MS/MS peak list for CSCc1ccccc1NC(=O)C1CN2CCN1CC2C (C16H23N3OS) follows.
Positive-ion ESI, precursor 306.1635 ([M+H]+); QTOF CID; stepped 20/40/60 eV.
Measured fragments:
{306.164[100] 125.108[17] 113.108[10] 83.060[8] 132.045[7] 98.084[7] 258.160[7] 97.077[5] 130.065[5] 70.065[4] 120.081[4] 118.065[4] 82.065[4] 173.110[4] 132.081[3] 89.042[3] 110.084[3] 96.081[3] 91.055[2] 203.118[2]}
CCS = 177.6
